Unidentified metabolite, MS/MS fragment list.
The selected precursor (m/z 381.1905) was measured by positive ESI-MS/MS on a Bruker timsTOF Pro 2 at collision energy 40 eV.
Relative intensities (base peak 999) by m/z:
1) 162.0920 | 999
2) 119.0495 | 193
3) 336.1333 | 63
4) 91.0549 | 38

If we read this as [M+H]+, the neutral should be 381.1905 - 1.0073 = 380.1832 Da.
Mass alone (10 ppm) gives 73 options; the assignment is C19H23F3N4O, error +2.2 ppm, RDBE 9.
Given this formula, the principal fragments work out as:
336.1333 C17H17F3N3O+, loss of dimethylamine or ethylamine (C2H7N)
162.0920 C10H12NO+, loss of C9H12F3N3
119.0495 C8H7O+, loss of C11H17F3N4
Matched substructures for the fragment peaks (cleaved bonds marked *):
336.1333 *Cc1ccccc1C(=O)N1CCCC(c2ncc(C(F)(F)F)[nH]2)C1
162.0920 *C(=O)c1ccccc1CN(C)C
119.0495 *Cc1ccccc1C(*)=O
Final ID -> CN(C)Cc1ccccc1C(=O)N1CCCC(c2ncc(C(F)(F)F)[nH]2)C1 | C19H23F3N4O
